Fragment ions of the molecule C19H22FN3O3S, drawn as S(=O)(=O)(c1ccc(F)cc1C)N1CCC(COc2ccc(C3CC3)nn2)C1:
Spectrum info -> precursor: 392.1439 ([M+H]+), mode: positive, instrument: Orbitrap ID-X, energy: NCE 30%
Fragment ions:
strong (> 30 %) at m/z 173.0066 [C7H6FO2S+], 202.0331 [C8H9FNO2S+], 256.0803 [C12H15FNO2S+].
medium (5–30 %) at m/z 137.0509, 137.0706 [C7H9N2O+].
